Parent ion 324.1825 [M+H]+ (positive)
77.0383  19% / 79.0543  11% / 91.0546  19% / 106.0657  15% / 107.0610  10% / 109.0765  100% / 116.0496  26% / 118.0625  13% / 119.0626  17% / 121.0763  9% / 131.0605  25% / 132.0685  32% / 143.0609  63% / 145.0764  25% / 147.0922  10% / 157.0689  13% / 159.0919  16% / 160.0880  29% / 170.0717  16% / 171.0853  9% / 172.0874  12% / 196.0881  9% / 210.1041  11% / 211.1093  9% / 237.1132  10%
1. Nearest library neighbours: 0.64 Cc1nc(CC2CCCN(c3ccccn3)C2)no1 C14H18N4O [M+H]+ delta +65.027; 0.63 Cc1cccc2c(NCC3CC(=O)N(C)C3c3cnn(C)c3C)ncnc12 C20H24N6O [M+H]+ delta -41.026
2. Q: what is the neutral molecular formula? C18H21N5O
3. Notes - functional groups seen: benzene ring, pyrazole, pyrimidine
4. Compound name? N-[(2R,3S)-2-(1,5-dimethyl-1H-pyrazol-4-yl)oxolan-3-yl]-8-methylquinazolin-4-amine
5. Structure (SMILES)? c1ccc2c(NC3CCOC3c3cnn(C)c3C)ncnc2c1C
6. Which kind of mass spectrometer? Bruker timsTOF Pro 2
7. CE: 60 eV
8. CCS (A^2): 183.4
